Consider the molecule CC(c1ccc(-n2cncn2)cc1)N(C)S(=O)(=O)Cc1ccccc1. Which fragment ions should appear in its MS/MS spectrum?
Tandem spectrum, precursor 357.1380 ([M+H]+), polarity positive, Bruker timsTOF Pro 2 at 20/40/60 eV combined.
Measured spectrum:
m=119.0620 h=33; m=133.0838 h=52; m=145.0655 h=114; m=159.0791 h=64; m=173.0946 h=31; m=174.1029 h=953 [C10H12N3+]; m=187.0980 h=972 [C10H11N4+]; m=357.1386 h=1000 [C18H21N4O2S+]
Collision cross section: 193.8
